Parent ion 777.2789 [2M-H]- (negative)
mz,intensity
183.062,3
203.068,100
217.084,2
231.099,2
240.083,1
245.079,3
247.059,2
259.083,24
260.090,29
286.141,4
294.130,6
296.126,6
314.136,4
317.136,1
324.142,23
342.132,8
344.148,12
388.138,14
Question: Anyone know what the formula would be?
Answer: C21H21F2NO4
Question: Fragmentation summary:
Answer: 314.136 C19H18F2NO-, 294.130 C19H17FNO-, 286.141 C18H18F2N-, 203.068 C13H9F2-, 183.062 C13H8F-
Question: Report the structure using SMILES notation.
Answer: Cc1cc(F)ccc1-c1ccc(C(=O)N(CC(=O)O)C2CCOCC2)cc1F
Question: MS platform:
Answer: Bruker timsTOF Pro 2
Question: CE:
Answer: 60 eV
Question: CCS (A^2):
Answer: 277.0
